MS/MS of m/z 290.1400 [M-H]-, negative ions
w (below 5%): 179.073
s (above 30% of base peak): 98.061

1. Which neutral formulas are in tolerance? C16H21NO4 (+0.7 ppm), C9H18F5N5 (-3.3 ppm), C14H18FN5O (-7.8 ppm), C6H20ClF2N9 (-8.8 ppm); 17 CHNOPSFCl formulas within 10 ppm
2. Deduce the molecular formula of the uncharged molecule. C16H21NO4
3. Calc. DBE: 7
4. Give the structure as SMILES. COc1ccccc1CC(CNC(=O)C1CC1C)C(=O)O
5. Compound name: 2-[(2-methoxyphenyl)methyl]-3-[(2-methylcyclopropyl)formamido]propanoic acid
6. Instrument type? Bruker timsTOF Pro 2
7. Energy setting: 40 eV
8. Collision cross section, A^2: 245.8
